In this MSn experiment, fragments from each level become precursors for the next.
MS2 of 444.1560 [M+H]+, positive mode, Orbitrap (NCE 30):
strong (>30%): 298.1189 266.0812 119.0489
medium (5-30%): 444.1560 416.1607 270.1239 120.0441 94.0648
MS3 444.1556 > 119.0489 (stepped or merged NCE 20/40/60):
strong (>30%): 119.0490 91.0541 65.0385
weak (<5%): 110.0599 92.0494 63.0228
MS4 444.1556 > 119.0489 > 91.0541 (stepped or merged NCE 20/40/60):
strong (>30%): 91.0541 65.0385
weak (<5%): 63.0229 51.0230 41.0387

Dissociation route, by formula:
C25H22N3O5+ -(C17H15N3O4)-> C8H7O+ -(CO)-> C7H7+
Which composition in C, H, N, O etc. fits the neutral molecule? C25H21N3O5
Structure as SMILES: CC1Oc2ccc(NC(=O)c3cccc(NC(=O)C4Cc5ccccc5O4)c3)cc2NC1=O
